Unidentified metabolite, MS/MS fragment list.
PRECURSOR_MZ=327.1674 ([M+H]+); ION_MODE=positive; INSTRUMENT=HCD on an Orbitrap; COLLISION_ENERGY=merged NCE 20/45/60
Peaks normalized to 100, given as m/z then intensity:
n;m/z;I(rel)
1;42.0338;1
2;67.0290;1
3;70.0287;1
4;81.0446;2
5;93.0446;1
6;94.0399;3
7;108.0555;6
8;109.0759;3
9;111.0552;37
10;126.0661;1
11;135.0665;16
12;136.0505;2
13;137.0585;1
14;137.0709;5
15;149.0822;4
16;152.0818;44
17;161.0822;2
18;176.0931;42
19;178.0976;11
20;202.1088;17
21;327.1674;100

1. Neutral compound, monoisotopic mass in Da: 326.1604
2. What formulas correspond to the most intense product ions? 202.1088 C10H12N5+; 176.0931 C8H10N5+; 152.0818 C7H10N3O+; 135.0665 C6H7N4+; 111.0552 C5H7N2O+
3. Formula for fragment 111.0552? C5H7N2O+
4. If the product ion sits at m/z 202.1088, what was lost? C5H7N3O
5. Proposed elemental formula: C15H18N8O
6. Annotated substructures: methoxy; aniline nitrogen; piperazine; pyrimidine
7. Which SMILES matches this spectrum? n1ccn2c(C)nnc2c1N1CCN(c2cc(OC)ncn2)CC1
